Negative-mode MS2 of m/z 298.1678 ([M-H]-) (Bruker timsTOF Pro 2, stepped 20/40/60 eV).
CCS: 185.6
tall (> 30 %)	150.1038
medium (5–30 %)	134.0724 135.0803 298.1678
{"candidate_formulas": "C16H21N5O (+1.6 ppm), C16H29NS2 (+3.1 ppm), C15H25NO5 (+6.0 ppm), C13H27F2NO2S (+6.8 ppm), C11H27FN3O3P (-7.8 ppm); 17 CHNOPSFCl formulas within 10 ppm", "formula": "C16H21N5O", "smiles": "c1ccc(C)nc1CNC(=O)Nc1cnc(C(C)(C)C)nc1"}
